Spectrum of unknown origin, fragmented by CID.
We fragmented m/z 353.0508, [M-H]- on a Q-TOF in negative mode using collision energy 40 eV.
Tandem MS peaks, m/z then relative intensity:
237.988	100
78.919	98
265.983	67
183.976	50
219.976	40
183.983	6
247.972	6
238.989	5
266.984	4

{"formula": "C15H19BrN2O3", "groups": "amide, benzene ring, morpholine, aryl bromide", "smiles": "Cc1cc(Br)ccc1NC(=O)CCC(=O)N1CCOCC1"}
